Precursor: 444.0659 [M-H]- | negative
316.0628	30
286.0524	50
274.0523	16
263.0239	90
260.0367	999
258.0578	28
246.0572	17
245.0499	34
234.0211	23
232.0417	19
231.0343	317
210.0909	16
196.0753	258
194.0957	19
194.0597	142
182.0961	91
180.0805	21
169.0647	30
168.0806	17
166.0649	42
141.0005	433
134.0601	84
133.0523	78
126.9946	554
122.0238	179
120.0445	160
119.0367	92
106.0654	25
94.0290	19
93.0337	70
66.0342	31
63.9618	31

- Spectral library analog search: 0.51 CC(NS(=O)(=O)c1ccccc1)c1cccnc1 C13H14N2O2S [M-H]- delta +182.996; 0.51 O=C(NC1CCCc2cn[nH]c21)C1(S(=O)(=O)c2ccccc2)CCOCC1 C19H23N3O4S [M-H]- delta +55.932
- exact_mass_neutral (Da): 445.0751
- Possible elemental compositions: C11H21ClF4N5O3PS (+1.0 ppm), C19H19F3NO4PS (+1.6 ppm), C14H16ClN7O8 (-3.8 ppm), C22H20ClNO5S (-4.3 ppm); 159 CHNOPSFCl formulas within 5 ppm
- Which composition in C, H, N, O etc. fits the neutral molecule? C22H20ClNO5S
- Give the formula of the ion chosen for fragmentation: C22H19ClNO5S-
- Major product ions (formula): 141.0005 C6H5O2S-, 120.0445 C7H6NO-, 119.0367 C7H5NO-
- Compute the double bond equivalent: 13
- In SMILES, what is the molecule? O=S(=O)(Nc1cccc(C2OCC(COc3ccc(Cl)cc3)O2)c1)c1ccccc1
- Identify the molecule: N-(3-{4-[(4-chlorophenoxy)methyl]-1,3-dioxolan-2-yl}phenyl)benzenesulfonamide
- Which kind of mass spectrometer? Orbitrap ID-X
- CE: 60% (normalized)
